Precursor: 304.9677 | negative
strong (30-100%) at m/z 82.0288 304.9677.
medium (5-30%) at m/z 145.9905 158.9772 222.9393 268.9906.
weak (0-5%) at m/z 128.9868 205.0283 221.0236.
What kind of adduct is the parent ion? [M-H]-
Exact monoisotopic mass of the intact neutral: 305.9745
Provide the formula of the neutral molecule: C9H8Cl2N4O2S
Main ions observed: 268.9906 C9H6ClN4O2S-; 222.9393 C7H5Cl2O2S-; 158.9772 C7H5Cl2-
Losses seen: ClH (hydrogen chloride) to 268.9906
Structural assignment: O=S(=O)(Cc1ccc(Cl)cc1Cl)Nc1nnc[nH]1
Which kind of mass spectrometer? Bruker timsTOF Pro 2
Collision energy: 20/40/60 eV combined
CCS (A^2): 157.3
